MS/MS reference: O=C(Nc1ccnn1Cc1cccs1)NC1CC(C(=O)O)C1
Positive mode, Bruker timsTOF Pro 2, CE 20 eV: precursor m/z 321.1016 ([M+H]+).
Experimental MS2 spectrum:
96.0563 (16, C4H6N3+), 97.0112 (100, C5H5S+), 114.0556 (2, C5H8NO2+), 116.0710 (3, C5H10NO2+), 139.0622 (3, C5H7N4O+), 180.0598 (14, C8H10N3S+), 206.0386 (3, C9H8N3OS+), 237.0988 (4, C10H13N4O3+), 321.1021 (7, C14H17N4O3S+)
